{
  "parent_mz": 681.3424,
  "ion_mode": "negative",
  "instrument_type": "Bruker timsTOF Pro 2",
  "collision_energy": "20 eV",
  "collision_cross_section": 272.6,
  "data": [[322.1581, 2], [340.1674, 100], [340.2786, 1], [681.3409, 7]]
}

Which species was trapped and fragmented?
[2M-H]-
Based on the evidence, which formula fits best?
C19H23N3O3
Major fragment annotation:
340.1674 C19H22N3O3-
Groups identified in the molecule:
carboxylic acid; amide; benzene ring; pyrazole
Proper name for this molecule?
(1r,4r)-4-{[3-(3,5-dimethyl-1H-pyrazol-1-yl)phenyl]carbamoyl}cyclohexane-1-carboxylic acid
Which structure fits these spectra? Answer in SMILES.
Cc1cc(C)n(-c2cccc(NC(=O)C3CCC(C(=O)O)CC3)c2)n1
